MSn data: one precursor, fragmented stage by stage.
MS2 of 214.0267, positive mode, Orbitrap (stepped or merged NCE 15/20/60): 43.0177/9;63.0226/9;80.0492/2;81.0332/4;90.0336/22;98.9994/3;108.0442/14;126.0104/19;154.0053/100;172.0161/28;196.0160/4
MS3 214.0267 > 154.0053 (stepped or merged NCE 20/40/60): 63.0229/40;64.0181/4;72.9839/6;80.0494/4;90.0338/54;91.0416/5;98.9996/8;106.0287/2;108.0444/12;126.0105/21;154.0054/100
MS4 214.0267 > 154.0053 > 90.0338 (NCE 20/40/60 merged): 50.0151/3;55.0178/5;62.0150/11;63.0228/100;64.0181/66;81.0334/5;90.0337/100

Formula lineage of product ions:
C9H9ClNO3+ -(C2H4O2)-> C7H5ClNO+ -(CHClO)-> C6H4N+
1. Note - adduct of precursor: [M+H]+
2. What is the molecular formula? C9H8ClNO3
3. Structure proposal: CC(=O)Nc1c(Cl)cccc1C(=O)O
4. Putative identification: 2-(acetylamino)-3-chlorobenzoic acid
